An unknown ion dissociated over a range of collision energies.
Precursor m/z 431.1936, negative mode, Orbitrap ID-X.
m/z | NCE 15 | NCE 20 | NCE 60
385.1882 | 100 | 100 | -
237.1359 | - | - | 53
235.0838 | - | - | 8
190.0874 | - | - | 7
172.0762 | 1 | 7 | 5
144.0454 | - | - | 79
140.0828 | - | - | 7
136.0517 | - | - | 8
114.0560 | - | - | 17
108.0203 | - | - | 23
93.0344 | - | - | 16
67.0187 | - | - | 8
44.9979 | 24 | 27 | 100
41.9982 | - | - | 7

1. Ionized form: [M+HCOO]-
2. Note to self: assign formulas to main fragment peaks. 385.1882 C20H25N4O4-, 237.1359 C11H17N4O2-, 144.0454 C9H6NO-, 108.0203 C4H2N3O-, 93.0344 C6H5O-
3. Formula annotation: C20H26N4O4
4. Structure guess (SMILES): CCOc1ccccc1C(=O)N1CCCC1C(=O)Nc1cnn(CCOC)c1
